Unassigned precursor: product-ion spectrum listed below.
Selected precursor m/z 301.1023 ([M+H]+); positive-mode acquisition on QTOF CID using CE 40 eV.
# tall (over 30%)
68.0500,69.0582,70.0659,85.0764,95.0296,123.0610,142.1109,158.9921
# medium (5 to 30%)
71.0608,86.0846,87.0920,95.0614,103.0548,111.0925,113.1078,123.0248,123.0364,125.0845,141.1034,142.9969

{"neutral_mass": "300.0944", "fragments": "158.9921 C6H4FO2S+; 142.1109 C7H14N2O+; 95.0296 C6H4F+; 69.0582 C4H7N+; 68.0500 C4H6N+", "formula": "C13H17FN2O3S", "smiles": "CC(C(=O)N1CCC(N)C1)S(=O)(=O)c1ccc(F)cc1"}
